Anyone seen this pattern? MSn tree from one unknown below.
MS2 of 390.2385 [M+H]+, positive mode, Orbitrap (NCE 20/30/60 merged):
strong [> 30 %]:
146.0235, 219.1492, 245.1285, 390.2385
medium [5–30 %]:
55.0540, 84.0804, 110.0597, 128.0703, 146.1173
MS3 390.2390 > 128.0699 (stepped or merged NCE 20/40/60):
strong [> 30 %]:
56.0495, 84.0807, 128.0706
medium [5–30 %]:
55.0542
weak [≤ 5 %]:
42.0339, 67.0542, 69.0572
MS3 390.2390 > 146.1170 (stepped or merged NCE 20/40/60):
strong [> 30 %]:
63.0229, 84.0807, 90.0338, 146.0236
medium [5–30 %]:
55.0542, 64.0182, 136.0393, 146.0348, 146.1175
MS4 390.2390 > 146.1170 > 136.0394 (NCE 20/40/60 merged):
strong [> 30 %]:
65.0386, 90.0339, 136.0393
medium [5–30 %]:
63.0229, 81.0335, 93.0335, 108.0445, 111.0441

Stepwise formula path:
C21H32N3O4+ -(C15H22N2O2)-> C6H10NO2+
C21H32N3O4+ -(C14H16N2O2)-> C7H16NO2+
Elemental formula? C21H31N3O4
Elucidated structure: O=C(Nc1ccc(C(=O)N2CCCCCC2)cc1)N1CCC(OCCO)CC1
